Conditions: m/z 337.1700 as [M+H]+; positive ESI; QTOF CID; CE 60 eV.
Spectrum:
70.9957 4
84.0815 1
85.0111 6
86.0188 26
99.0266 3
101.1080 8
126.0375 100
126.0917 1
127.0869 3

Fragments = 126.0375 C6H8NS+, 101.1080 C5H13N2+
Formula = C16H24N4O2S
Groups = amide; urea; thiazole
Smiles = Cc1nc(CNC(=O)N2CCCN(C(=O)C3CC3)CC2)sc1C
